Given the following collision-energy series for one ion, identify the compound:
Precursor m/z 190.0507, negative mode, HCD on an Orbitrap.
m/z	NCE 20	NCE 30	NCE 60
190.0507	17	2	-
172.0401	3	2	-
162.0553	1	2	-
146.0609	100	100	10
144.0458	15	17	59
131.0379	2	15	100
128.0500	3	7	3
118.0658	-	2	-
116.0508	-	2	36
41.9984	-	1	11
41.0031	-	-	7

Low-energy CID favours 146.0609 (C9H8NO-), whereas high-energy CID favours 131.0379 (C8H5NO-).
- Which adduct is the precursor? [M-H]-
- Fragment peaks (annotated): 146.0609 C9H8NO-; 144.0458 C9H6NO-; 131.0379 C8H5NO-; 116.0508 C8H6N-; 41.9984 CNO-
- Based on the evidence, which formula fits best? C10H9NO3
- What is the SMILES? O=C(O)CC1C(=O)Nc2ccccc21
- Known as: Oxindole-3-acetic acid
